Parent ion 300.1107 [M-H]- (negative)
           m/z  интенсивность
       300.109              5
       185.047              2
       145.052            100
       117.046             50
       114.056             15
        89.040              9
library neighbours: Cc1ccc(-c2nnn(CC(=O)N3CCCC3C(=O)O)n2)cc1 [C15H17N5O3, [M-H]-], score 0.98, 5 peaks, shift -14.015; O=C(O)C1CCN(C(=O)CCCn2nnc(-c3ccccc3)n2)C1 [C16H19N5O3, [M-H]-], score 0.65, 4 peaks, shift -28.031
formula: C14H15N5O3
fragments: 145.052 C7H5N4-, 114.056 C5H8NO2-
smiles: O=C(O)C1CCCN1C(=O)Cn1nnc(-c2ccccc2)n1
instrument: Bruker timsTOF Pro 2
collision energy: stepped 20/40/60 eV
ccs: 177.7
